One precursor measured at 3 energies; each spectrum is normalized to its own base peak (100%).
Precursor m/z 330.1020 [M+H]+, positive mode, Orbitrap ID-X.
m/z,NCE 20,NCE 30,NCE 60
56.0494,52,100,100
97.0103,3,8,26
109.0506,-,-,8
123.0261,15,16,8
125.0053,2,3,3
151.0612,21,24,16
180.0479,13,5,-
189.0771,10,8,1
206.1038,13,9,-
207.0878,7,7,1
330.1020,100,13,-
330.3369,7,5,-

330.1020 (C15H16N5O2S+) dominates at low energy and 56.0494 (C3H6N+) at high energy.
Q: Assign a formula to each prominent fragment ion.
206.1038 C9H12N5O+; 180.0479 C9H10NOS+; 151.0612 C6H7N4O+; 97.0103 C5H5S+; 56.0494 C3H6N+
Empirical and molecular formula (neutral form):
C15H15N5O2S
Q: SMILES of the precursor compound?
Cc1cc(OC2CN(C(=O)Cc3ccsc3)C2)n2ncnc2n1
